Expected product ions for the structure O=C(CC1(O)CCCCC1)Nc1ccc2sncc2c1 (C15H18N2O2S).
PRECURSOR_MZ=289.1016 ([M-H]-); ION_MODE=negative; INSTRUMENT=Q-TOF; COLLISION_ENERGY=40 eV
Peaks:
abundant (over 30%): 149.0183 [C7H5N2S-]. less abundant (5 to 30%): 117.0454,148.0095 [C7H4N2S-]. low abundance (up to 5%): 115.0289.
Ion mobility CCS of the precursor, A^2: 191.8
